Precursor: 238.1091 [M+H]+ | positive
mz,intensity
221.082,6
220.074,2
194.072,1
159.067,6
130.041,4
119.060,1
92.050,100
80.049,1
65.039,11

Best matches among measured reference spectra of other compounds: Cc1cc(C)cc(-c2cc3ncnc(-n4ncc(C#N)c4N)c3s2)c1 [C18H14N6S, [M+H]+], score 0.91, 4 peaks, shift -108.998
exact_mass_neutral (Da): 237.1014
State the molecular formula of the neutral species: C13H11N5
What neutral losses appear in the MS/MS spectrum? H3N (ammonia) to 221.082
Assigned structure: c1cncc(CNc2ccc3nccnc3n2)c1
Can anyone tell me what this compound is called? N-[(pyridin-3-yl)methyl]pyrido[2,3-b]pyrazin-6-amine
Instrument: Bruker timsTOF Pro 2
CE: 40 eV
Collision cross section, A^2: 153.4
